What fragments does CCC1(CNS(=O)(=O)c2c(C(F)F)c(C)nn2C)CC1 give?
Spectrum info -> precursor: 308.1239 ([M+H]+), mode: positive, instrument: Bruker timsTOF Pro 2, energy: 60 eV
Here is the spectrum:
big peaks (>30%) at m/z 127.067, 145.058, 147.073, 97.077.
mid-size peaks (5-30%) at m/z 131.043, 86.040, 105.039, 79.980, 123.056, 90.015, 95.061.
small peaks (<5%) at m/z 80.038, 85.032, 143.062, 107.061, 104.031.
Ion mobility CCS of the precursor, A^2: 165.7
